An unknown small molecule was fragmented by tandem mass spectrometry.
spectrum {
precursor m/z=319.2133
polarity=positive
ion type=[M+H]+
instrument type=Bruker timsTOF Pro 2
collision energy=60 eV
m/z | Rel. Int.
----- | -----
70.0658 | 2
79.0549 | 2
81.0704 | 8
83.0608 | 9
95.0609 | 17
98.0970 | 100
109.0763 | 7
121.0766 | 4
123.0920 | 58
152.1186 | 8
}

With [M+H]+ as the ion type, we get M = 319.2133 - 1.0073 = 318.2060.
formula_candidates=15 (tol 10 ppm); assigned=C17H26N4O2; error=+1.4 ppm; rdbe=7
Fragment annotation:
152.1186 C8H14N3+, loss of C9H13NO2
123.0920 C7H11N2+, loss of C10H16N2O2
98.0970 C6H12N+, loss of C11H15N3O2
95.0609 C5H7N2+, loss of C12H20N2O2
83.0608 C4H7N2+, loss of C13H20N2O2
Output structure CC(=O)NC1(C(=O)N2CCC(c3nccn3C)C2)CCCCC1, formula C17H26N4O2.
